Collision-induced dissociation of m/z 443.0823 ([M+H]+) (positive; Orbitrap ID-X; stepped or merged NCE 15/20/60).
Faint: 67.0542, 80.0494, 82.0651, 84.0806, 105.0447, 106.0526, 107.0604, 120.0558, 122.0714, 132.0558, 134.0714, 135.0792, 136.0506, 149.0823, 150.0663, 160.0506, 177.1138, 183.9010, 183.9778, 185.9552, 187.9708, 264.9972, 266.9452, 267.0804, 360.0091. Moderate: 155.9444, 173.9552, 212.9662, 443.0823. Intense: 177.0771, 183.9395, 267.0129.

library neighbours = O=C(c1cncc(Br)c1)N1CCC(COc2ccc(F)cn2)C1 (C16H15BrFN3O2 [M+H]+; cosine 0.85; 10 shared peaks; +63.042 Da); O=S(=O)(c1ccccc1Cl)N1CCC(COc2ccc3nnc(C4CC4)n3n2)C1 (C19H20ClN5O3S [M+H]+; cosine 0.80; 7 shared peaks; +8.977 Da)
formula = C19H19BrN6O2
smiles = Cn1cc(-c2cnc(OC3CCN(C(=O)c4cncc(Br)c4)CC3)nc2)cn1
